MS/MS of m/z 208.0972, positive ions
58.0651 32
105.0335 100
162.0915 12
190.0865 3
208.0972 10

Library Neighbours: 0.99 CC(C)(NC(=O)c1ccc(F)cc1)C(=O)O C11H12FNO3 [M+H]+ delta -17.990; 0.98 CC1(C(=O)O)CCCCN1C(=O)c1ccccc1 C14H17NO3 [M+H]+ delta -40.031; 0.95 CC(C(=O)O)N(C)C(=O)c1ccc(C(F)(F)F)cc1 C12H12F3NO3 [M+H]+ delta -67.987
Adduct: [M+H]+
Neutral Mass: 207.0895
Formula: C11H13NO3
Fragments: 162.0915 C10H12NO+; 105.0335 C7H5O+; 58.0651 C3H8N+
Neutral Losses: CH2O2 (formic acid (or H2O + CO)) to 162.0915
Smiles: CC(C)(NC(=O)c1ccccc1)C(=O)O
Name: N-benzoyl-2-methylalanine
Instrument: Orbitrap ID-X
Collision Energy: NCE 15
